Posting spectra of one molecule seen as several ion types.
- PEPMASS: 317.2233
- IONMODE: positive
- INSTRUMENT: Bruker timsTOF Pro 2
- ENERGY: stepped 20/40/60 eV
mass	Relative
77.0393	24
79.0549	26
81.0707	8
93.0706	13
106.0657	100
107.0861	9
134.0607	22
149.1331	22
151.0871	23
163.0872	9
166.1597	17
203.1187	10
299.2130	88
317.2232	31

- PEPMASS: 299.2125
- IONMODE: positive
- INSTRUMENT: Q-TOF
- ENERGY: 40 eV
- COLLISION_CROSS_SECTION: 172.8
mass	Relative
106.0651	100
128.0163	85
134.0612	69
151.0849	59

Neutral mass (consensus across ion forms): 316.2160 from 317.2233 as [M+H]+, 316.2158 from 299.2125 as [M+H-H2O]+
FORMULA	C19H28N2O2
FRAGMENTS	from the [M+H]+ precursor, 299.2130 C19H27N2O+, 151.0871 C8H11N2O+, 106.0657 C7H8N+, 79.0549 C6H7+, 77.0393 C6H5+
SMILES	Cc1ccc(C(=O)N2CCCC2C2CC(C)CCC2O)nc1C
NAME	2-[1-(5,6-dimethylpyridine-2-carbonyl)pyrrolidin-2-yl]-4-methylcyclohexan-1-ol
